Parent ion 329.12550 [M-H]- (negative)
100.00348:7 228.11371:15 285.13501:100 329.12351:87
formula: C16H18N4O4
neutral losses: CO2 (carbon dioxide) to 285.13501
smiles: Cc1nn(C)c(C)c1C(=O)Nc1ccc(C(=O)NCC(=O)O)cc1
instrument: Orbitrap ID-X
collision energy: NCE 20
